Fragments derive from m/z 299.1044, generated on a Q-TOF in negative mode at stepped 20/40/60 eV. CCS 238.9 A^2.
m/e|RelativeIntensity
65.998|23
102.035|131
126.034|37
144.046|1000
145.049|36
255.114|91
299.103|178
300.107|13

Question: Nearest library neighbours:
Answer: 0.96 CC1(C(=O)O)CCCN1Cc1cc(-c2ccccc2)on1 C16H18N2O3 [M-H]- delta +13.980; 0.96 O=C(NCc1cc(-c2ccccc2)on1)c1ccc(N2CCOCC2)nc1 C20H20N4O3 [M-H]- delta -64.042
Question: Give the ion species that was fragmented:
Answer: [M-H]-
Question: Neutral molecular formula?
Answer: C16H16N2O4
Question: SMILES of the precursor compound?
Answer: O=C(O)C1CCCCN1C(=O)c1cc(-c2ccccc2)on1
